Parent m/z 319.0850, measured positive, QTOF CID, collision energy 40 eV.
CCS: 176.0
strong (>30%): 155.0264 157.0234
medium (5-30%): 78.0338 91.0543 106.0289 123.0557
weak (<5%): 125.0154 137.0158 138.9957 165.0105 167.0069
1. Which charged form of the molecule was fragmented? [M+H]+
2. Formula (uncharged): C16H15ClN2O3
3. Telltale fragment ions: 125.0154 = chlorobenzyl; 91.0543 = benzyl/tropylium
4. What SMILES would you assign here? COC(=O)CC(NC(=O)c1ccccn1)c1ccc(Cl)cc1
